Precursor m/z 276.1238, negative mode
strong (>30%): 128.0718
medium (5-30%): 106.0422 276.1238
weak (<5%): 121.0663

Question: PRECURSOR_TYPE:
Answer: [M-H]-
Question: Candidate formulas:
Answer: C15H19NO4 (-1.2 ppm), C8H16FN7O3 (+4.4 ppm), C13H24FNS2 (-8.5 ppm); 15 CHNOPSFCl formulas within 10 ppm
Question: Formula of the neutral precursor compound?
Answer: C15H19NO4
Question: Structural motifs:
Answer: carboxylic acid; amide; methoxy; benzene ring; pyrrolidine
Question: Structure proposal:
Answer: COc1ccccc1CC(=O)N1CCC(C)(C(=O)O)C1
Question: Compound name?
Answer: 1-[2-(2-methoxyphenyl)acetyl]-3-methylpyrrolidine-3-carboxylic acid
Question: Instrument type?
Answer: Bruker timsTOF Pro 2
Question: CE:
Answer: stepped 20/40/60 eV
Question: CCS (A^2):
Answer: 178.6
